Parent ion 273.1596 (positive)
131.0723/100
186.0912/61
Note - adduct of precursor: [M+H-CH3OH]+
Formulas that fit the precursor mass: C15H26F2N2S (+0.2 ppm), C17H24N2O3 (-0.5 ppm), C15H23F3N2O (+7.5 ppm), C13H20N8O (+8.3 ppm), C17H24F4 (-9.5 ppm); 16 CHNOPSFCl formulas within 10 ppm
Which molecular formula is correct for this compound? C17H24N2O3
Loss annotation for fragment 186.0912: C4H9NO
Equivalents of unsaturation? 7
Putative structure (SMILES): COC(CN1CCC(c2nc3cccc(C)c3o2)CC1)OC
Instrument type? Bruker timsTOF Pro 2
Which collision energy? 60 eV
CCS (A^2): 163.0
